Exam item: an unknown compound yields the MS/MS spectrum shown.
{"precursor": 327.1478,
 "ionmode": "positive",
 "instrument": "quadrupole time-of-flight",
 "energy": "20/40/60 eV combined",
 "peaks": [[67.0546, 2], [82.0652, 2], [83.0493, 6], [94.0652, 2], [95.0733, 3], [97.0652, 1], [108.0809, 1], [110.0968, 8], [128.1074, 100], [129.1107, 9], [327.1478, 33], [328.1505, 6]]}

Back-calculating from [M+H]+, 327.1478 - 1.0073 yields a neutral mass of 326.1405 Da.
formula_candidates=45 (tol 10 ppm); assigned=C16H23ClN2O3; error=+2.5 ppm; rdbe=6
Main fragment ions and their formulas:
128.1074 C7H14NO+, loss of C9H10ClNO2
110.0968 C7H12N+, loss of C9H12ClNO3
83.0493 C5H7O+, loss of C11H17ClN2O2
Product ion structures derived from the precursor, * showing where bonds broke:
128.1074 *CN1CCC(CO)CC1
110.0968 *CC1CCN(C*)CC1
Conclusion: N-(4-chloro-2-methoxy-5-methylphenyl)-2-[4-(hydroxymethyl)piperidin-1-yl]acetamide, C16H23ClN2O3, c1(Cl)cc(OC)c(NC(=O)CN2CCC(CO)CC2)cc1C.
